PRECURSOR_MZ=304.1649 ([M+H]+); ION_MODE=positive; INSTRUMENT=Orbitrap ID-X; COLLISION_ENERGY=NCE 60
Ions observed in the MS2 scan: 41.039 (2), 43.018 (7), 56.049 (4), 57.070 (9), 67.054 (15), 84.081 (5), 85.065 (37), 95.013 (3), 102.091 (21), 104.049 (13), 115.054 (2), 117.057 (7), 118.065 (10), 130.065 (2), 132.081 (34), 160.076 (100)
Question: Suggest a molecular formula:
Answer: C16H21N3O3
Question: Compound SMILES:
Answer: O=C(NCC1CCCO1)NC1CC(=O)N(c2ccccc2)C1
